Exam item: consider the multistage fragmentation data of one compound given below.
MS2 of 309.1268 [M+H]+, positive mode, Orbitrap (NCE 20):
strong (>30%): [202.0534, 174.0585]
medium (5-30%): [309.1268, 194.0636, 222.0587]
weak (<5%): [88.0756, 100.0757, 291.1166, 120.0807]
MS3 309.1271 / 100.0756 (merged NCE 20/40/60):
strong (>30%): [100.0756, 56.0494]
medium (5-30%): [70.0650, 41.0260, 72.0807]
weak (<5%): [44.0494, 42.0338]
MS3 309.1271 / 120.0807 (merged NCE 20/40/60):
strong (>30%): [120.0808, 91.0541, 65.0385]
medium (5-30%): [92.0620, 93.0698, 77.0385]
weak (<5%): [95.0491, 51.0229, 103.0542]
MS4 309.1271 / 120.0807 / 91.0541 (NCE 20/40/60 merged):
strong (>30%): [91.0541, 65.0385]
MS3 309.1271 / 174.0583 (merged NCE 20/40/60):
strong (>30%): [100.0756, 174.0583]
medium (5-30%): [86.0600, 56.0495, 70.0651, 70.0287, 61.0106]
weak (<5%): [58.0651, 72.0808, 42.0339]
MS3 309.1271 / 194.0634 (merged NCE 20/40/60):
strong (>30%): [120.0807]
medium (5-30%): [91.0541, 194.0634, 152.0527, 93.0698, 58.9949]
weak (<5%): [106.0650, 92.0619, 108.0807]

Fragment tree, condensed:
C15H21N2O3S+, minus C10H11NO2S gives C5H10NO+
C15H21N2O3S+, minus C7H11NO3S gives C8H10N+, minus CH3N gives C7H7+
C15H21N2O3S+, minus C8H9NO gives C7H12NO2S+
C15H21N2O3S+, minus C5H9NO2 gives C10H12NOS+
{"formula": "C15H20N2O3S", "smiles": "c1cc(NC(=O)CSCC(=O)N2CCOCC2)ccc1C"}
